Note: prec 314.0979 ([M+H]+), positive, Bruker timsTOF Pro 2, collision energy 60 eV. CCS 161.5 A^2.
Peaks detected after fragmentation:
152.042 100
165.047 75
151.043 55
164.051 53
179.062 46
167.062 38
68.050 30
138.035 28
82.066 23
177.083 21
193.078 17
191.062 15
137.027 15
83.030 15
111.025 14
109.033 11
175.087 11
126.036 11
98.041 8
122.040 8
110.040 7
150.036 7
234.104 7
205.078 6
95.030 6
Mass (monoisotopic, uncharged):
313.0896
Molecular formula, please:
C13H16FN3O3S
Peak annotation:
179.062 C9H8FN2O+, 165.047 C8H6FN2O+, 164.051 C9H7FNO+
Structure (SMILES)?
CS(=O)(=O)N1CCCN(c2nc3c(F)cccc3o2)CC1
